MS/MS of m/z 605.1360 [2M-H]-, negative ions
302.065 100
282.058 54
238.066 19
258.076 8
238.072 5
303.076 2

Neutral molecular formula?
C13H12F3NO4
Anyone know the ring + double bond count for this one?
7
Structure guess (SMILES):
O=C(O)C1CCCCN1C(=O)c1cc(F)c(F)c(O)c1F
Instrument:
Bruker timsTOF Pro 2
Which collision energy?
40 eV
CCS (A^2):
221.7
